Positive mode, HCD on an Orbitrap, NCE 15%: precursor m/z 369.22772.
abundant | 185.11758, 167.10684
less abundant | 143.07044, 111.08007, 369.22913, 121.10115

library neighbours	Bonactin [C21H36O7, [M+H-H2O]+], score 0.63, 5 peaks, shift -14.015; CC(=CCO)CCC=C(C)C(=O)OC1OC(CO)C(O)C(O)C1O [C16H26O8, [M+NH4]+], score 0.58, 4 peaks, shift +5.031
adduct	[M+H-H2O]+
formula	C20H34O7
fragments	185.11758 C10H17O3+; 167.10684 C10H15O2+; 143.07044 C7H11O3+; 121.10115 C9H13+; 111.08007 C7H11O+
class	Organic acids and derivatives > Carboxylic acids and derivatives > Dicarboxylic acids and derivatives
smiles	CC(O)CC1CCC(C(C)C(=O)OC(C)CC2CCC(C(C)C(=O)O)O2)O1
